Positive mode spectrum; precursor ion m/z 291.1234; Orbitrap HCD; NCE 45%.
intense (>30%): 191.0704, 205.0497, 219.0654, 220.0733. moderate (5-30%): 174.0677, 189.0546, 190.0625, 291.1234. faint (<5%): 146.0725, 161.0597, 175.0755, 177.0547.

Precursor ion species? [M+H]+
Suggest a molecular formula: C16H18O5
2D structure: C=C(C)C(O)Cc1c(OC)cc2oc(=O)ccc2c1OC
Which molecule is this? (-)-Toddanol
What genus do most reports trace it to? Toddalia
